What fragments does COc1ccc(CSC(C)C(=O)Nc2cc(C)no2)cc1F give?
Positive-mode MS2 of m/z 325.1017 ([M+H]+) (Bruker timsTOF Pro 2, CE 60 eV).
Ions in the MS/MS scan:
Ion m/z, Abundance
77.0390, 381
82.0289, 107
91.0548, 60
95.0294, 29
96.0376, 163
99.0559, 109
105.0340, 213
109.0457, 96
124.0328, 95
139.0562, 1000
Collision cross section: 162.0
